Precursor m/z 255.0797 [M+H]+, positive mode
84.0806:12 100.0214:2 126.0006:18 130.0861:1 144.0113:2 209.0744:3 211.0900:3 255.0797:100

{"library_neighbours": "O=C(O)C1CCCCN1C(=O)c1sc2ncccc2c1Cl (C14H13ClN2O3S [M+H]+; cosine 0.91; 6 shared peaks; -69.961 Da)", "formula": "C11H14N2O3S", "fragments": "209.0744 C10H13N2OS+; 126.0006 C5H4NOS+; 84.0806 C5H10N+", "neutral_losses": "CH2O2 (formic acid (or H2O + CO)) to 209.0744", "rdbe": "6", "smiles": "Cc1ncsc1C(=O)N1CCCCC1C(=O)O", "instrument": "Orbitrap ID-X", "collision_energy": "NCE 20%"}
